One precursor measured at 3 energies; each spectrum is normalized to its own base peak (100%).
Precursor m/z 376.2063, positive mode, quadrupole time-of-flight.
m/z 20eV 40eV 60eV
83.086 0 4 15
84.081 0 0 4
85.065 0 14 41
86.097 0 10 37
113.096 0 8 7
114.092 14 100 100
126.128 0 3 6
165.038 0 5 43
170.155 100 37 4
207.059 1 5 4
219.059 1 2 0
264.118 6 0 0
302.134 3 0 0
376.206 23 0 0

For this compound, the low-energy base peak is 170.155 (C10H20NO+) and the high-energy base peak is 114.092 (C6H12NO+).
1. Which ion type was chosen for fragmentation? [M+H]+
2. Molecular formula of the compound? C20H29N3O2S
3. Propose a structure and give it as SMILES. CCN(Cc1nnc(-c2cc3c(s2)CCCC3)o1)C1CCOC(C)(C)C1
4. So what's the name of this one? N-ethyl-2,2-dimethyl-N-{[5-(4,5,6,7-tetrahydro-1-benzothiophen-2-yl)-1,3,4-oxadiazol-2-yl]methyl}oxan-4-amine
